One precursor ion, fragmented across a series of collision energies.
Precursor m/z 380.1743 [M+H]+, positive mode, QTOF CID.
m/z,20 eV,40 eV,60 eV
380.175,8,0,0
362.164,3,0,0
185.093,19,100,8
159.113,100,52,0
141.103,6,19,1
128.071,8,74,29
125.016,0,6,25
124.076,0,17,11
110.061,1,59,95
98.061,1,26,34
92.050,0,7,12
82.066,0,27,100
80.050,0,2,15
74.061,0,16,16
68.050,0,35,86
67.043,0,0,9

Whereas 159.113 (C7H15N2O2+) is the most intense fragment under gentle conditions, 82.066 (C5H8N+) prevails under harsh ones.
fragments	185.093 C8H13N2O3+, 159.113 C7H15N2O2+, 141.103 C7H13N2O+, 128.071 C6H10NO2+, 125.016 C7H6Cl+, 124.076 C7H10NO+, 110.061 C6H8NO+, 98.061 C5H8NO+
formula	C19H26ClN3O3
smiles	CNC(=O)CC1CN(C(=O)NCC2CC(c3ccc(Cl)cc3)C2)CC1O
